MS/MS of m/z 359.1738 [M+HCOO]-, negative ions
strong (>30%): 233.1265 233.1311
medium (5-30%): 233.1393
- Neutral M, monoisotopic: 314.1743
- Formula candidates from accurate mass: C14H23FN4O3 (+0.6 ppm), C17H22N4O2 (+4.2 ppm), C13H28ClFN2O3 (-5.3 ppm), C12H22F4N4O (+8.3 ppm), C14H28F2O3S (+9.2 ppm); 26 CHNOPSFCl formulas within 10 ppm
- What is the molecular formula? C17H22N4O2
- Annotated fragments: 233.1311 C13H17N2O2-
- Deduced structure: c1(NCc2cc[nH]n2)ccc(C(=O)N2CC(C)OC(C)C2)cc1
- Instrument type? Bruker timsTOF Pro 2
- CE: 40 eV
- Collision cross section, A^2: 194.3
